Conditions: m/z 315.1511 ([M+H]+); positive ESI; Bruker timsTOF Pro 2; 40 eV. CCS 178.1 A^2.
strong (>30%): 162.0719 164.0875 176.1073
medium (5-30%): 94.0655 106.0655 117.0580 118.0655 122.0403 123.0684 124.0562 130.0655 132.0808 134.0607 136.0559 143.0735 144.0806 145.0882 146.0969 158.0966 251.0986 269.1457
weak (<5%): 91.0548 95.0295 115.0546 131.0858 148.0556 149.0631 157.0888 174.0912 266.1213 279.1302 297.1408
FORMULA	C18H19FN2O2
SMILES	C1CCN(c2cccc(F)c2)C(=O)C1Nc1cccc(CO)c1
